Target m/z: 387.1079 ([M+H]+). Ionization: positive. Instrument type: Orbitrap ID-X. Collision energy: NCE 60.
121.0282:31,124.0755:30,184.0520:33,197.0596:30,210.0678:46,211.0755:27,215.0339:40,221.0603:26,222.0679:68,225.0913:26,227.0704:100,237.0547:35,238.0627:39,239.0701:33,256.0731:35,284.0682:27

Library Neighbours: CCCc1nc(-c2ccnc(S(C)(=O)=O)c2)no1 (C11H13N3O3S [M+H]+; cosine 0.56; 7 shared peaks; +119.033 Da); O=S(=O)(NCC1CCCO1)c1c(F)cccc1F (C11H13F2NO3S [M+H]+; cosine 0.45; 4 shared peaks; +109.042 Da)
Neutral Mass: 386.1002
Formula: C20H18O8
Fragments: 256.0731 C15H12O4+; 238.0627 C15H10O3+; 237.0547 C15H9O3+; 227.0704 C14H11O3+; 222.0679 C15H10O2+; 215.0339 C12H7O4+; 210.0678 C14H10O2+; 184.0520 C12H8O2+
Class: Benzene and substituted derivatives / Biphenyls and derivatives
Smiles: COc1cc(C2=CC(=O)OC2CC(=O)O)c(OC)c(O)c1-c1ccc(O)cc1
Name: 2-[3-[3-hydroxy-4-(4-hydroxyphenyl)-2,5-dimethoxyphenyl]-5-oxo-2H-furan-2-yl]acetic acid
